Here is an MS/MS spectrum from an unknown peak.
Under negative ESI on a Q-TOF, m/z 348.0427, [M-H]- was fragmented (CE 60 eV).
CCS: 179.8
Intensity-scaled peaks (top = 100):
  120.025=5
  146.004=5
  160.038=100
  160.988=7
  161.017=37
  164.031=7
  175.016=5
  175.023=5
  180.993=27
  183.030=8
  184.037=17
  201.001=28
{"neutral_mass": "349.0497", "formula": "C16H10F3N3OS", "groups": "amide, benzene ring, pyridine, thiazole, trifluoromethyl", "smiles": "O=C(Nc1ccc(C(F)(F)F)cc1)c1csc(-c2ccncc2)n1"}
